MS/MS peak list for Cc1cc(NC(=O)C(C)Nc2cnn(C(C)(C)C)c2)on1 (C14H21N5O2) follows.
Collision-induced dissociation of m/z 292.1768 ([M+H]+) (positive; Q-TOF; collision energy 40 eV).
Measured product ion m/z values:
No.	Ion m/z	rel. int.	ion
1	110.072	100	C5H8N3+
2	99.056	59	C4H7N2O+
3	82.029	11	C4H4NO+
4	83.061	10	C4H7N2+
5	81.045	3	C4H5N2+
